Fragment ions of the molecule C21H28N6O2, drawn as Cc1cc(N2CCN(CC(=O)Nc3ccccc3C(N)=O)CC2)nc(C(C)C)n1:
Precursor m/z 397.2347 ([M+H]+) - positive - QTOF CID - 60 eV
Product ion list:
82.065(10) <C5H8N+>,93.045(10) <C5H5N2+>,
135.092(16) <C8H11N2+>,136.100(26) <C8H12N2+>,
137.105(14),151.123(9),
152.119(17) <C8H14N3+>,161.096(10),
162.103(20) <C9H12N3+>,163.110(16),
164.118(39) <C9H14N3+>,165.126(21),
178.134(100) <C10H16N3+>,188.118(8) <C11H14N3+>,
204.150(43) <C12H18N3+>,233.176(8) <C13H21N4+>
Collision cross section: 209.0
